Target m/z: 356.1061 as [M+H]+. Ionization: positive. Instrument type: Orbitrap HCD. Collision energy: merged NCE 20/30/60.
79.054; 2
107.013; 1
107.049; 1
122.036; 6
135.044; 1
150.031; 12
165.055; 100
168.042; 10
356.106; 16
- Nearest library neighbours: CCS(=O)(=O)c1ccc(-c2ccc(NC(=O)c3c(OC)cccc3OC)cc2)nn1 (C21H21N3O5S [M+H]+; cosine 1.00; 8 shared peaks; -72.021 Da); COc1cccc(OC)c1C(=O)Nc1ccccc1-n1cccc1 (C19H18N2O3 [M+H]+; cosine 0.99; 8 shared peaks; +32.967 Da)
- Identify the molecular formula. C18H17N3O3S
- Fragmentation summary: 165.055 C9H9O3+, 150.031 C8H6O3+, 122.036 C7H6O2+
- Functional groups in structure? amide; methoxy; benzene ring
- Structure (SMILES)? COc1cccc(OC)c1C(=O)Nc1nnc(-c2ccccc2C)s1
